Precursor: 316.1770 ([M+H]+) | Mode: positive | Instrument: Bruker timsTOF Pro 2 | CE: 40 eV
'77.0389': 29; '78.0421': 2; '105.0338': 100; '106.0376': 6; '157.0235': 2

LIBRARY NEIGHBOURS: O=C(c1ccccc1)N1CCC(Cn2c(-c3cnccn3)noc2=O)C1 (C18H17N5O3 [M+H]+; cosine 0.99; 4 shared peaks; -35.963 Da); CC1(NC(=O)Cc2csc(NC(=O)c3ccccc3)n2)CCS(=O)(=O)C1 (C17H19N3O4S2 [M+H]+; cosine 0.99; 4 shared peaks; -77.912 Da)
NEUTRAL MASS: 315.1695
CANDIDATE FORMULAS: C16H21N5O2 (+0.6 ppm), C13H22FN5O3 (-3.0 ppm), C14H26N3O3P (-4.6 ppm), C9H26N5O5P (+8.1 ppm), C11H27FN3O4P (-8.2 ppm); 23 CHNOPSFCl formulas within 10 ppm
FORMULA: C16H21N5O2
FRAGMENTS: 105.0338 C7H5O+, 77.0389 C6H5+
RDBE: 9
SMILES: c1(CN(C)C(=O)c2ccccc2)nnn(CCC2CCCO2)n1
